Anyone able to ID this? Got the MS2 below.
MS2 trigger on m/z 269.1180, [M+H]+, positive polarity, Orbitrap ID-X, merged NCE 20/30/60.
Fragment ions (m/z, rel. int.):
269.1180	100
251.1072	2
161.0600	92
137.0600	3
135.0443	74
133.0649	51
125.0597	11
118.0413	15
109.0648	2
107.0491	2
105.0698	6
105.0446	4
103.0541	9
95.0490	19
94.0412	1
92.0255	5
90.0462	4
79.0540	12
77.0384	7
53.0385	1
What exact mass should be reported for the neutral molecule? 268.1099
Elemental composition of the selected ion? C17H17O3+
Calculated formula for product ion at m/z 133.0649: C9H9O+
Key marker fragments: 135.0443 = methylenedioxybenzyl or methoxybenzoyl; 77.0384 = phenyl
State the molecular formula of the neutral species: C17H16O3
Sum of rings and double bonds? 10
What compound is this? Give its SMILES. COc1ccc(C=CC(=O)c2ccc(OC)cc2)cc1
Common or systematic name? 4,4'-Dimethoxychalcone
